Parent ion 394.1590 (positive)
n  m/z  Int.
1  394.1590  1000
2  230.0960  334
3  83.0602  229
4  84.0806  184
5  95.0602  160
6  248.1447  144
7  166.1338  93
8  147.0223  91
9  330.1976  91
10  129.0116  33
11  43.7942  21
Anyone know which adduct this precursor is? [M+H]+
Determine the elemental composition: C19H24FN3O3S
Signature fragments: 84.0806 = tetrahydropyridinium (piperidine type)
Tentative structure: Cn1ccnc1S(=O)(=O)C1CCN(C(=O)CCc2ccc(F)c(C)c2)CC1
Which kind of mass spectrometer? Orbitrap ID-X
Energy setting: NCE 20%
